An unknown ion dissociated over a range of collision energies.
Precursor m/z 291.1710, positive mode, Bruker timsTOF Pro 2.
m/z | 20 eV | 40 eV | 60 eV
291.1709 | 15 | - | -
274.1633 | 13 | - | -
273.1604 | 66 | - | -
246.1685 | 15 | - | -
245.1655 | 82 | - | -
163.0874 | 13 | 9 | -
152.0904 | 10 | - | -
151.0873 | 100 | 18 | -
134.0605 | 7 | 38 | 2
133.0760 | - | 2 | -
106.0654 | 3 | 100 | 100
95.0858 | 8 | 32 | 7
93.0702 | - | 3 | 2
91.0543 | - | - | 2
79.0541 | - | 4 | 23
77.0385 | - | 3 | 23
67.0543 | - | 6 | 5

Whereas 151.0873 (C8H11N2O+) is the most intense fragment under gentle conditions, 106.0654 (C7H8N+) prevails under harsh ones.
Adduct: [M+H]+
Formula: C16H22N2O3
Smiles: CCc1ccnc(C(=O)NCC2(C(=O)O)CCCCC2)c1
